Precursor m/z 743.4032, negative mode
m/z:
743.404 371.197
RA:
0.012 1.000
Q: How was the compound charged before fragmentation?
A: [2M-H]-
Q: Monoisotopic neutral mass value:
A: 372.2049
Q: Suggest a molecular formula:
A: C21H28N2O4
Q: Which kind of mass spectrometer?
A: Bruker timsTOF Pro 2
Q: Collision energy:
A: 20 eV
Q: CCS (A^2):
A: 271.5
